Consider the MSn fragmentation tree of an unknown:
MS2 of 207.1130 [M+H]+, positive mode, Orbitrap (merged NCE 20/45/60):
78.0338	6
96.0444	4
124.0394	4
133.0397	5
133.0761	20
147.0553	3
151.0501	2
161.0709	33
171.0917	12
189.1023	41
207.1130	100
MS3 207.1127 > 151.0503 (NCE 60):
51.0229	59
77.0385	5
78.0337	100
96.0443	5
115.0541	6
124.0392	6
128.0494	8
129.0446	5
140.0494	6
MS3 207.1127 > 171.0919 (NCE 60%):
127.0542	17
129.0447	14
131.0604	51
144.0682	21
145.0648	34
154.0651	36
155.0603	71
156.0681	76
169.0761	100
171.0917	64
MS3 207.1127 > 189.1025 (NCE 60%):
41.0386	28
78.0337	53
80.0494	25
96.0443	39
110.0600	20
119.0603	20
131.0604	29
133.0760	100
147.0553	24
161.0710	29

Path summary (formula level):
C11H15N2O2+ -(C4H8)-> C7H7N2O2+
C11H15N2O2+ -(H4O2)-> C11H11N2+
C11H15N2O2+ -(H2O)-> C11H13N2O+
Elemental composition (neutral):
C11H14N2O2
2D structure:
C1CCCN(c2ncccc2C(=O)O)C1
Record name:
2-Piperidinonicotinic acid
